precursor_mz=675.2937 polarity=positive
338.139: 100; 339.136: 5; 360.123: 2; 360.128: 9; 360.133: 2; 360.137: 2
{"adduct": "[2M+H]+", "formula": "C19H19N3O3", "instrument": "Bruker timsTOF Pro 2", "collision_energy": "20 eV", "ccs": "261.3"}
